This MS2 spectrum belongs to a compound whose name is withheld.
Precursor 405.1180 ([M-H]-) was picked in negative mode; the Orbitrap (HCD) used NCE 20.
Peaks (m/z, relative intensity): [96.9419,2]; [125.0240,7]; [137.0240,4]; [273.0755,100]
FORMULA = C20H22O9
SMILES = OCC1OC(Oc2cc(O)c3c(c2)OC(c2ccc(O)cc2)C(O)C3)C(O)C1O
